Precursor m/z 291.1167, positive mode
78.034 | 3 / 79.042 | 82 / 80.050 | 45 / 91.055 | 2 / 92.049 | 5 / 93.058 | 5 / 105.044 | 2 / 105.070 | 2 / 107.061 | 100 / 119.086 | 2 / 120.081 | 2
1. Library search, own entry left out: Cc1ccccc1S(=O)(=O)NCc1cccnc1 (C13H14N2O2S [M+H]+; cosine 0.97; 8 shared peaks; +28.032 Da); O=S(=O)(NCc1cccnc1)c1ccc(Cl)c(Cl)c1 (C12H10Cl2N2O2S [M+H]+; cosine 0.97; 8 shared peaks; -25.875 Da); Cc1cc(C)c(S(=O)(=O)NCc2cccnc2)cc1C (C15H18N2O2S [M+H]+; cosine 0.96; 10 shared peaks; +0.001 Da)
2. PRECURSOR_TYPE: [M+H]+
3. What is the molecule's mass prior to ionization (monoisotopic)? 290.1089
4. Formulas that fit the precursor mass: C10H21F2O5P (-0.1 ppm), C15H18N2O2S (+1.8 ppm), C10H13F3N6O (-3.0 ppm), C12H16F2N2O4 (+5.5 ppm); 37 CHNOPSFCl formulas within 10 ppm
5. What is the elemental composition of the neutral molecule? C15H18N2O2S
6. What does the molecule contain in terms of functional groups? sulfonamide, benzene ring, pyridine
7. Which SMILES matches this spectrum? n1cccc(CNS(=O)(=O)c2ccc(C)c(C)c2C)c1
8. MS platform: Bruker timsTOF Pro 2
9. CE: 60 eV
10. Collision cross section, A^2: 172.0
